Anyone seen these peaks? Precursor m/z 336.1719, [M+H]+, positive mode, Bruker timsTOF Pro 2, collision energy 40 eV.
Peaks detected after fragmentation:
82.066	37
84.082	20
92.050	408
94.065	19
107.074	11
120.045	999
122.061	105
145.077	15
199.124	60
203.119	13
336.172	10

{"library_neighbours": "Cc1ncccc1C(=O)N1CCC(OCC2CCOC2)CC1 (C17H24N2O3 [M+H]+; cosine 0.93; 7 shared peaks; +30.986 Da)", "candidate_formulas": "C20H21N3O2 (+3.7 ppm), C17H22F5N (-7.8 ppm), C14H26FN3O3S (-9.7 ppm); 35 CHNOPSFCl formulas within 10 ppm", "formula": "C20H21N3O2", "precursor_ion": "C20H22N3O2+", "fragments": "122.061 C7H8NO+, 120.045 C7H6NO+, 92.050 C6H6N+", "smiles": "Cc1ccc(C(=O)N2CCC(C3C(=O)Nc4ccccc43)CC2)cn1"}
